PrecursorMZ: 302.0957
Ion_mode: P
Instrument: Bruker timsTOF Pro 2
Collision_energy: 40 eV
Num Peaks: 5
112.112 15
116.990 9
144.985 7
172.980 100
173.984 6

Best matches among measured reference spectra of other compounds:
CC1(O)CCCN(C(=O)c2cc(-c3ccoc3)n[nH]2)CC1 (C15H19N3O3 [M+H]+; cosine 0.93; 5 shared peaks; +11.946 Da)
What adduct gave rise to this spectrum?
[M+H]+
Which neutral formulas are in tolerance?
C14H17ClFNO3 (+1.1 ppm), C8H20N3O5PS (+7.6 ppm), C11H11N9S (+8.7 ppm); 44 CHNOPSFCl formulas within 10 ppm
Based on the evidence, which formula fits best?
C14H17ClFNO3
2D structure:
CC(C)(O)C1CCCN1C(=O)c1cc(F)c(O)c(Cl)c1
What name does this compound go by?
2-chloro-6-fluoro-4-[2-(2-hydroxypropan-2-yl)pyrrolidine-1-carbonyl]phenol
